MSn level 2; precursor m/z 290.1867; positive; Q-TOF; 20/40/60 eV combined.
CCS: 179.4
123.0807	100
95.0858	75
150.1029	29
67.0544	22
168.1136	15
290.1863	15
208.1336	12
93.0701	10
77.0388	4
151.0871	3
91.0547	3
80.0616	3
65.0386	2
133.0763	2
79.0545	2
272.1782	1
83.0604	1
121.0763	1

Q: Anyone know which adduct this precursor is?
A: [M+H]+
Q: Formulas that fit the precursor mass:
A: C16H23N3O2 (+1.4 ppm), C13H24FN3O3 (-2.6 ppm), C11H24ClN7 (+4.3 ppm), C15H28ClNO2 (-5.0 ppm); 9 CHNOPSFCl formulas within 10 ppm
Q: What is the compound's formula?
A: C16H23N3O2
Q: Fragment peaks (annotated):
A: 150.1029 C8H12N3+, 123.0807 C8H11O+, 95.0858 C7H11+
Q: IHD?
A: 7
Q: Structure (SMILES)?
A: Cn1cc(C2OCCC2NC(=O)C2=CCCCCC2)cn1
